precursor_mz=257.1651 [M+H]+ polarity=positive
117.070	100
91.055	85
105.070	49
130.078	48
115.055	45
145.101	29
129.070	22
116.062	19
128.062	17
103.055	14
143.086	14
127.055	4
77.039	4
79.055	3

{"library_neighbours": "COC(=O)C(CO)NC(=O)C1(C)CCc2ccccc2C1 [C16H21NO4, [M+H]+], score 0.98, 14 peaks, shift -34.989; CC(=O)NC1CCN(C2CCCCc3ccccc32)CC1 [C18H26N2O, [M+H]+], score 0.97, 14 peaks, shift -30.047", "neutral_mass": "256.1576", "formula": "C16H20N2O", "groups": "secondary amine, benzene ring", "smiles": "Cc1cc(CNC2CC(C)(c3ccccc3)C2)on1", "instrument": "Bruker timsTOF Pro 2", "collision_energy": "40 eV", "ccs": "162.6"}
